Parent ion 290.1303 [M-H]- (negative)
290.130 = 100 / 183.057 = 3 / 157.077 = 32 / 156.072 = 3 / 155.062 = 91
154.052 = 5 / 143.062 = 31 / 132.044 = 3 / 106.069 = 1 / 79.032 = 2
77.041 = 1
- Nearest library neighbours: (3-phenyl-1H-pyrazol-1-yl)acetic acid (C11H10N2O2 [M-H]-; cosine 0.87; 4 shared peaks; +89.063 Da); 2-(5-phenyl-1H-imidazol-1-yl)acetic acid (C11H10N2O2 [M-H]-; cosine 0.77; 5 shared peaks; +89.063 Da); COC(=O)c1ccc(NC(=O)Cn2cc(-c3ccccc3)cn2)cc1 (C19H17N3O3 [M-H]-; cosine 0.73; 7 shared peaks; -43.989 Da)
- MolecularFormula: C18H17N3O
- Label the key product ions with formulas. 183.057 C11H7N2O-, 157.077 C10H9N2-, 155.062 C10H7N2-, 143.062 C9H7N2-, 132.044 C8H6NO-
- What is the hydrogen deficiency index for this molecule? 12
- What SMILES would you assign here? Cc1ccccc1NC(=O)Cn1cc(-c2ccccc2)cn1
- MS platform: Bruker timsTOF Pro 2
- CE: 20/40/60 eV combined
- CCS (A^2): 177.4
